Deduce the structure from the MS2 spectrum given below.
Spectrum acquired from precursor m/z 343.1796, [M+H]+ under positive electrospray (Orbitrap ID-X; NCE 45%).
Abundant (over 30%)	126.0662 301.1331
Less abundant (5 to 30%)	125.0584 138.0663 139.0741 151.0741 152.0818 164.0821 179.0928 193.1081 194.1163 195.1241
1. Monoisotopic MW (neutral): 342.1726
2. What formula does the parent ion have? C15H27N4O3S+
3. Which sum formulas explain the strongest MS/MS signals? 301.1331 C12H21N4O3S+; 195.1241 C9H15N4O+; 193.1081 C9H13N4O+; 152.0818 C7H10N3O+; 151.0741 C7H9N3O+; 139.0741 C6H9N3O+; 138.0663 C6H8N3O+; 125.0584 C5H7N3O+
4. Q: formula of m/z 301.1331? C12H21N4O3S+
5. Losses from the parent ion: C3H6 (propene) to 301.1331
6. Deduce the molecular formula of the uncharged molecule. C15H26N4O3S
7. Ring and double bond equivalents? 5
8. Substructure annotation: aniline nitrogen, sulfonamide, piperazine, pyrimidine
9. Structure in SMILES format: CCCOc1cc(N2CCN(S(=O)(=O)CCC)CC2)nc(C)n1
